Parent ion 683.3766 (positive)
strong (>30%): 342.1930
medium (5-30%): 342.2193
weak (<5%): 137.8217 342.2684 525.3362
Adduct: [2M+H]+
Neutral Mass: 341.1852
Formula: C18H23N5O2
Instrument: Bruker timsTOF Pro 2
Collision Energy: 20 eV
Ccs: 253.2
